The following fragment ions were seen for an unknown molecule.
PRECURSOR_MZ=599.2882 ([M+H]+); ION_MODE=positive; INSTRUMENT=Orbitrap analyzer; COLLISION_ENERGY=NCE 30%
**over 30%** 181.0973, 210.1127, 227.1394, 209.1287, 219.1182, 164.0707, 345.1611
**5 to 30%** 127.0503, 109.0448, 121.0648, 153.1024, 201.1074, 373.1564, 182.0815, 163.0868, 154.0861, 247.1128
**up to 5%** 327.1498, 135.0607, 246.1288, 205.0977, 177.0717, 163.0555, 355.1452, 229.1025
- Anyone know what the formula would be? C31H39FN4O7
- Record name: Rupintrivir
- Suggested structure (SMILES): CCOC(=O)C=CC(CC1CCNC1=O)NC(=O)C(CC(=O)C(NC(=O)c1cc(C)on1)C(C)C)Cc1ccc(F)cc1
